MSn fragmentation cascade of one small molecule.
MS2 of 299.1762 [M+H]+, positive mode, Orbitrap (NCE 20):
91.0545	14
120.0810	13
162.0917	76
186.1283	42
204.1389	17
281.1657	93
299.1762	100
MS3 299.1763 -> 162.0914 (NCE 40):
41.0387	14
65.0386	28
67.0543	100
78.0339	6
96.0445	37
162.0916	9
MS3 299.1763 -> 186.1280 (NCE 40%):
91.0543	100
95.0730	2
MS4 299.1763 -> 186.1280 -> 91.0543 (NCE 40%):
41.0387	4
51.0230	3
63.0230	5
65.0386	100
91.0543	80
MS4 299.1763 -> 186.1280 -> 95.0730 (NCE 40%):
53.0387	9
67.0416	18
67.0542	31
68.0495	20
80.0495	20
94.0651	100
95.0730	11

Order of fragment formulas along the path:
C18H23N2O2+ -(C8H11NO)-> C10H12NO+
C18H23N2O2+ -(C5H7NO2)-> C13H16N+ -(C6H9N)-> C7H7+
C18H23N2O2+ -(C5H7NO2)-> C13H16N+ -(C7H7)-> C6H9N+
Neutral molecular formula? C18H22N2O2
Identify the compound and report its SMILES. C(c1ccccc1)N1CCC(O)(Cn2ccccc2=O)CC1
